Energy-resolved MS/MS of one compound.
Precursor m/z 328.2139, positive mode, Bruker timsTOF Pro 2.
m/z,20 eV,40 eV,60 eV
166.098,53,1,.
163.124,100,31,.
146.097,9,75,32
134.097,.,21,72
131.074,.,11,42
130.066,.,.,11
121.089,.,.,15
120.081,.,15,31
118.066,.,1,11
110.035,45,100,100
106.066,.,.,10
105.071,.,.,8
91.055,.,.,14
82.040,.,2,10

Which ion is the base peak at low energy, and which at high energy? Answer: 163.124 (C10H15N2+) and 110.035 (C4H4N3O+), respectively.
ADDUCT: [M+H]+
FRAGMENTS: 166.098 C8H12N3O+; 163.124 C10H15N2+; 146.097 C10H12N+; 134.097 C9H12N+; 131.074 C9H9N+; 130.066 C9H8N+; 121.089 C8H11N+; 120.081 C8H10N+
FORMULA: C18H25N5O
SMILES: CN1CCN(C(=O)Nc2cnn(C(C)(C)C)c2)Cc2ccccc21
